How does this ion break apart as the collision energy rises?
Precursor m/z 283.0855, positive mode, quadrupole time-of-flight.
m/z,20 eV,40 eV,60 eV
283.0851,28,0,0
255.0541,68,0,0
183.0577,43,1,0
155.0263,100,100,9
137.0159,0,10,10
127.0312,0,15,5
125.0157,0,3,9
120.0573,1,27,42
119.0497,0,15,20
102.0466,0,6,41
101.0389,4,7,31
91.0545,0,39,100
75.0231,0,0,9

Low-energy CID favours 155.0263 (C8H8ClO+), whereas high-energy CID favours 91.0545 (C7H7+).
Adduct: [M+H]+
Key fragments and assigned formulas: 255.0541 C11H12ClN2O3+, 183.0577 C10H12ClO+, 155.0263 C8H8ClO+, 137.0159 C8H6Cl+, 127.0312 C7H8Cl+, 119.0497 C8H7O+, 102.0466 C8H6+, 101.0389 C8H5+
Neutral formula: C13H15ClN2O3
Connectivity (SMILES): CCOc1ccc(Cl)cc1CCN1C(=O)CNC1=O
Record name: 3-[2-(5-chloro-2-ethoxyphenyl)ethyl]imidazolidine-2,4-dione
